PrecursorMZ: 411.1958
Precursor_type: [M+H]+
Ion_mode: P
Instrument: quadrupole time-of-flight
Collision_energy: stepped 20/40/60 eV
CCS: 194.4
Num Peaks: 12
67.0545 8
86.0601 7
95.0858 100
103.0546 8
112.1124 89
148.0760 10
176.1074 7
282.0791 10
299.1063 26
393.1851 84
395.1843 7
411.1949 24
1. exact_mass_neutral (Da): 410.1875
2. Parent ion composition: C20H31N2O5S+
3. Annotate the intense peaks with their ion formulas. 393.1851 C20H29N2O4S+; 112.1124 C7H14N+; 95.0858 C7H11+
4. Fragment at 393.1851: C20H29N2O4S+
5. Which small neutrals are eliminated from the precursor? H2O (water) to 393.1851
6. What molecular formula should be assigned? C20H30N2O5S
7. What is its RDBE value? 7
8. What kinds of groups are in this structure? amide, alcohol, sulfonamide, benzene ring, morpholine
9. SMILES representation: CC1(CO)CCCC1NC(=O)CCc1ccc(S(=O)(=O)N2CCOCC2)cc1
